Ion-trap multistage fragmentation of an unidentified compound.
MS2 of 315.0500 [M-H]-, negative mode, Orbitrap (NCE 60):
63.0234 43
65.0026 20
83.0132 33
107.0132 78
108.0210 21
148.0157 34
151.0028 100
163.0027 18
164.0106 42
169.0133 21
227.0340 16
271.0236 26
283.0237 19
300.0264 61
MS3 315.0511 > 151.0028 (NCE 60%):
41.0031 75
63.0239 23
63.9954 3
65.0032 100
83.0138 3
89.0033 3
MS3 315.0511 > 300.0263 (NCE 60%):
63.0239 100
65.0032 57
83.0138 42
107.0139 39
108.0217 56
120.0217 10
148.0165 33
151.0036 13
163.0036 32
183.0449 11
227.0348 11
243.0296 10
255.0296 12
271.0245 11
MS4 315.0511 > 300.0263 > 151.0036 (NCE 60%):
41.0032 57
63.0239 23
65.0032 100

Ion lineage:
C16H11O7- -(CH3)-> C15H8O7-
Formula	C16H12O7
Class	Flavonoids
Smiles	Oc1cc(-c2oc3cc(O)cc(O)c3c(=O)c2O)ccc1OC
Name	Tamarixetin
Reported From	Ginkgo biloba, Chromolaena odorata, Tamarix senegalensis, Tamarix nilotica and 7 more
